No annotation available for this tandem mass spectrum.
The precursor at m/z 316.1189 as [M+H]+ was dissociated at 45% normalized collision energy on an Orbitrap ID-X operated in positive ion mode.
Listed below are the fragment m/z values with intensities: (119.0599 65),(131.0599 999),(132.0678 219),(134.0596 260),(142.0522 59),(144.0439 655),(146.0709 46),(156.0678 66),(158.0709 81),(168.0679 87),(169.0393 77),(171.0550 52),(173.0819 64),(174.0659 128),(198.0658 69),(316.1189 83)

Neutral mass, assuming [M+H]+: 316.1189 - 1.0073 = 315.1116 Da.
Mass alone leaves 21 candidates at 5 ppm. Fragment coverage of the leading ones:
C10H17N7O3S +0.8 ppm, 93%
C18H13N5O -1.2 ppm, 100%
C10H15ClFN9 -2.1 ppm, 91%
C13H13F4N5 +2.9 ppm, 58%
C15H14FN5O2 -4.9 ppm, 100%
Rather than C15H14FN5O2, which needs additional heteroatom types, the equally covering C18H13N5O is selected (-1.2 ppm, RDBE 15).
Consistent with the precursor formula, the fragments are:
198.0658 C11H8N3O+, loss of C7H6N2
173.0819 C9H9N4+, loss of C9H5NO
169.0393 C10H5N2O+, loss of C8H9N3
158.0709 C9H8N3+, loss of C9H6N2O
132.0678 C8H8N2+, loss of C10H6N3O
131.0599 C8H7N2+, loss of C10H7N3O
119.0599 C7H7N2+, loss of C11H7N3O
With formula C18H13N5O, the structure that explains the spectrum is c1cc(-c2nc(Cn3cnc4ccccc43)no2)c2[nH]ccc2c1.
